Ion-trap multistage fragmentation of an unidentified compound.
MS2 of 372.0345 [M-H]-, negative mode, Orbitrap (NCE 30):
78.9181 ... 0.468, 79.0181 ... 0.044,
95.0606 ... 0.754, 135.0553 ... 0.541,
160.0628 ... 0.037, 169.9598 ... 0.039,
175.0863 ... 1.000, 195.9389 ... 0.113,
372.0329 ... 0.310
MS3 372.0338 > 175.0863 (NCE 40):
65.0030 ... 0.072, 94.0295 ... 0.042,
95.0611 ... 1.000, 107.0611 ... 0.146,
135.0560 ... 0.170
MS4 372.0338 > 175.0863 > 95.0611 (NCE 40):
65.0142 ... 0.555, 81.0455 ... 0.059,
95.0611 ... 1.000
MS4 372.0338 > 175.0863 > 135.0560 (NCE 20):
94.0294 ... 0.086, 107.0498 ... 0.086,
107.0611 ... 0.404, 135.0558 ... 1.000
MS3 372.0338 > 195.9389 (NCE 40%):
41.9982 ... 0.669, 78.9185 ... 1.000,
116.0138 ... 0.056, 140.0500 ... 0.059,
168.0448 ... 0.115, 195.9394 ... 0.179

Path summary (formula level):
C17H15BrN3O2- -(C10H12N2O)-> C7H3BrNO-
formula	C17H16BrN3O2
smiles	Cc1cc(C)n(Cc2ccc(C(=O)Nc3cccc(Br)c3)o2)n1
